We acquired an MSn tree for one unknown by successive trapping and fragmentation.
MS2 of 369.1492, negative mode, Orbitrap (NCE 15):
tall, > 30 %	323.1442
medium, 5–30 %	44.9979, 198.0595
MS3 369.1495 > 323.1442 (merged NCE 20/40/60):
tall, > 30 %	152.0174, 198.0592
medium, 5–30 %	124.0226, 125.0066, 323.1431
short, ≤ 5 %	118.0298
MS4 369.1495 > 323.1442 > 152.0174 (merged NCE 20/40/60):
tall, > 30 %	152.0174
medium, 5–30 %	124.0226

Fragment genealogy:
C17H25N2O5S- -(CH2O2)-> C16H23N2O3S- -(C9H17NO2)-> C7H6NOS-
adduct	[M+HCOO]-
formula	C16H24N2O3S
smiles	CCOC(=O)c1c(NC(=O)NC2CCCCC2)sc(C)c1C
